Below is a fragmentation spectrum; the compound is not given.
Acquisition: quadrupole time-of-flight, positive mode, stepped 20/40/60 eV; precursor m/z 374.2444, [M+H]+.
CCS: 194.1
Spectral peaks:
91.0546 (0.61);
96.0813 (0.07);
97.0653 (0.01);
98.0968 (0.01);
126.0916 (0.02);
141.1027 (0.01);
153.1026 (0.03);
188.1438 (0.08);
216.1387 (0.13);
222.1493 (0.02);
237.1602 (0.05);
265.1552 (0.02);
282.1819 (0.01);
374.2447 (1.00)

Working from [M+H]+: M = 374.2444 - 1.0073 = 373.2371 Da.
10 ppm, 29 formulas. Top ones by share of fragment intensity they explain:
C21H31N3O3 +1.6 ppm, 100%
C15H32N7O2P +4.3 ppm, 85%
C14H28FN9O2 +5.7 ppm, 85%
C17H27N9O +8.8 ppm, 91%
C26H31NO -9.2 ppm, 87%
Best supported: C21H31N3O3, mass error +1.6 ppm, RDBE 8.
Proposed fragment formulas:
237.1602 C13H21N2O2+, loss of C8H11NO
216.1387 C14H18NO+, loss of C7H14N2O2
188.1438 C13H18N+, loss of C8H14N2O3
96.0813 C6H10N+, loss of C15H22N2O3
91.0546 C7H7+, loss of C14H25N3O3; benzyl/tropylium
Which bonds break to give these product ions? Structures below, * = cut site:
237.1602 *N1CCC(C)(C(=O)NCC2(*)CCOCC2)CC1
216.1387 *C(=O)C1(C)CCN(Cc2ccccc2)CC1
188.1438 *C1(C)CCN(Cc2ccccc2)CC1
96.0813 *N1CCC(*)(C)CC1
Hence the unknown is C1CC(C)(C(=O)NCC2(C(N)=O)CCOCC2)CCN1Cc1ccccc1, corresponding to C21H31N3O3.
